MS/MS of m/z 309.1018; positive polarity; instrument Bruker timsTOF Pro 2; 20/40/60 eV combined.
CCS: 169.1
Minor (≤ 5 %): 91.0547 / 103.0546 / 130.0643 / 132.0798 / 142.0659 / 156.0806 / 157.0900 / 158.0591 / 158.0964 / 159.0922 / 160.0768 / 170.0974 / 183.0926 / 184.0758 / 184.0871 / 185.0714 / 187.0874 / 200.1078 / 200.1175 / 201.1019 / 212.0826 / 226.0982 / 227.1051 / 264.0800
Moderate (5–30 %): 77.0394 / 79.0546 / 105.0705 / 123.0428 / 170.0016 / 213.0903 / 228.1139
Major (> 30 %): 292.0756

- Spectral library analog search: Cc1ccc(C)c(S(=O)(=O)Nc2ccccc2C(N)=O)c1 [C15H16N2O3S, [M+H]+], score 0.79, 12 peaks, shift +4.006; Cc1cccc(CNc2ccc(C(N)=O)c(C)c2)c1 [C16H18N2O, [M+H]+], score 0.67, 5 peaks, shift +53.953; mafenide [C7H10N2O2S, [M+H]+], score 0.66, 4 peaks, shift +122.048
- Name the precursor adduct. [M+H]+
- Which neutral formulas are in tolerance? C11H10F2N8O (-0.1 ppm), C13H16N4O3S (+0.7 ppm), C11H13FN8S (-7.4 ppm); 56 CHNOPSFCl formulas within 10 ppm
- What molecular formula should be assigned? C13H16N4O3S
- What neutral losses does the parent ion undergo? H3N (ammonia) to 292.0756
- Are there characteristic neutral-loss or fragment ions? 77.0394 = phenyl
- Annotated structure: C(N)(=O)c1c(NS(=O)(=O)c2cc(C)ccc2C)n[nH]c1C
